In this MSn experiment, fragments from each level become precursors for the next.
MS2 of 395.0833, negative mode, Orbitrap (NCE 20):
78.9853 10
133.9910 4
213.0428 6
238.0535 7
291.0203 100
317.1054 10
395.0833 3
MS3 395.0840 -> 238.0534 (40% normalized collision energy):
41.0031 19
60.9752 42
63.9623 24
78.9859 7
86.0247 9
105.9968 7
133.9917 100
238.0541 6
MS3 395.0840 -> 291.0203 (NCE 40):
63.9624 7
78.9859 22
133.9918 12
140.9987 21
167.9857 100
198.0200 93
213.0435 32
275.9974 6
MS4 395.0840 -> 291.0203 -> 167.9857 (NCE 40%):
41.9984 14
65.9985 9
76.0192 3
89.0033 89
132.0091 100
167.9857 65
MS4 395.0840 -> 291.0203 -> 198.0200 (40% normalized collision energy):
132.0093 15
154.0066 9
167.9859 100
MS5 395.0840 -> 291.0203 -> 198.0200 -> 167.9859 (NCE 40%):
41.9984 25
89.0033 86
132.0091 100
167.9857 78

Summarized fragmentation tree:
C18H20ClN2O4S- -(C7H8ClNO)-> C11H12NO3S-
C18H20ClN2O4S- -(C8H8)-> C10H12ClN2O4S- -(C3H9NO2S)-> C7H3ClNO2-
{"adduct": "[M-H]-", "formula": "C18H21ClN2O4S", "smiles": "C(=O)(CN(CCc1ccccc1)S(C)(=O)=O)Nc1ccc(OC)c(Cl)c1"}
